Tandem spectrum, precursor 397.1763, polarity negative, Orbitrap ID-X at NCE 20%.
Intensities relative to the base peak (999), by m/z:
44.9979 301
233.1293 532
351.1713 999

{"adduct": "[M+HCOO]-", "formula": "C21H24N2O3", "smiles": "CC(NC(=O)C1CCCN1C(=O)Cc1ccccc1)c1cccc(O)c1"}
